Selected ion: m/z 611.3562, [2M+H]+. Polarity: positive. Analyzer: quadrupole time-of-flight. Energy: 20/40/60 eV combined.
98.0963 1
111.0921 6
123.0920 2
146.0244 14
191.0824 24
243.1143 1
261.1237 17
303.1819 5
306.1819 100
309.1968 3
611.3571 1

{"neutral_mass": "305.1739", "formula": "C16H23N3O3", "fragments": "306.1819 C16H24N3O3+, 261.1237 C14H17N2O3+, 191.0824 C10H11N2O2+", "smiles": "CN(C)C(=O)Nc1cccc(C(=O)N2CC(O)C(C)(C)C2)c1"}
